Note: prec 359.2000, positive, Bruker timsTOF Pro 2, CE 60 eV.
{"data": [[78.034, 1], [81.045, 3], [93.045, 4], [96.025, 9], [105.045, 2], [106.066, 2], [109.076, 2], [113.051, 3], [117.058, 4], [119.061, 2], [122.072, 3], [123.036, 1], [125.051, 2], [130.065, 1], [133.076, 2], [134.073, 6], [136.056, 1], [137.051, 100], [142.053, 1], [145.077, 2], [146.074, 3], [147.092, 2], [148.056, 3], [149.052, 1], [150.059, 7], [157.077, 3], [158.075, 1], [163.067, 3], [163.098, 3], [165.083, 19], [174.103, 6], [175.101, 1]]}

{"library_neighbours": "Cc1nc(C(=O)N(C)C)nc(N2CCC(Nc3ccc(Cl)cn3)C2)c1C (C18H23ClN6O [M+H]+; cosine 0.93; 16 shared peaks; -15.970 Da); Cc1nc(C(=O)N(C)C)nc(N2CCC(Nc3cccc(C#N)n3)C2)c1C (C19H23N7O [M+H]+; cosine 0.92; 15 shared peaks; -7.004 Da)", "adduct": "[M+H]+", "neutral_mass": "358.1917", "candidate_formulas": "C18H23FN6O (+2.8 ppm), C14H29ClF2N4O2 (-5.5 ppm), C15H33ClFN2O2P (-7.0 ppm), C19H28F2O4 (-7.9 ppm), C20H32ClFS (+8.4 ppm); 51 CHNOPSFCl formulas within 10 ppm", "formula": "C18H23FN6O", "fragments": "165.083 C9H10FN2+; 150.059 C8H7FN2+; 137.051 C7H6FN2+; 122.072 C6H8N3+; 113.051 C5H6FN2+; 96.025 C5H3FN+; 93.045 C5H5N2+", "smiles": "Cc1nc(C(=O)N(C)C)nc(N2CCC(Nc3ncccc3F)C2)c1C"}
